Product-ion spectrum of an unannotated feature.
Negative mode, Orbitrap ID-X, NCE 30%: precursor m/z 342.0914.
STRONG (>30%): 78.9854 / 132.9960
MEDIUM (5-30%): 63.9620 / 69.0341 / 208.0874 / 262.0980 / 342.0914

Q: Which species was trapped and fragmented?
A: [M-H]-
Q: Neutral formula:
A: C17H17N3O3S
Q: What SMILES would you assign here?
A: c1(NC(=O)CCS(C)(=O)=O)ccc(-n2cnc3ccccc32)cc1
